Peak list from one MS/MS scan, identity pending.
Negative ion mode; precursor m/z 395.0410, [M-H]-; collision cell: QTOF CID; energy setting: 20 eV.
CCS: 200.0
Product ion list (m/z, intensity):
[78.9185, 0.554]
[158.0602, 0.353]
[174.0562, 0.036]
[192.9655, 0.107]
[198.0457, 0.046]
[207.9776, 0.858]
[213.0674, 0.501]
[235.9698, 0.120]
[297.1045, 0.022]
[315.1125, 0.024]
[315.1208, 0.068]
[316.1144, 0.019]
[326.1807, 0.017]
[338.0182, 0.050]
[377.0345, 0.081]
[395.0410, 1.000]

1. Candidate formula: C20H17BrN2O2
2. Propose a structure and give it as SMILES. Cn1cc(C(=O)NC2CC2c2ccccc2Br)c2ccccc2c1=O
